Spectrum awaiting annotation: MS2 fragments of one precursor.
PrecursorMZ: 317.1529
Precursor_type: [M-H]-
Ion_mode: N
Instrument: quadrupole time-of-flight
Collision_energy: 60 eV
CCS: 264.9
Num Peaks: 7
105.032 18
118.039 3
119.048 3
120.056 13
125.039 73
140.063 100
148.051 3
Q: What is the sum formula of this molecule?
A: C15H19FN6O
Q: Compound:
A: 3-{3-[(6-ethyl-5-fluoropyrimidin-4-yl)amino]piperidin-1-yl}-1,2-dihydropyrazin-2-one
Q: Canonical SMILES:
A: CCc1ncnc(NC2CCCN(c3ncc[nH]c3=O)C2)c1F
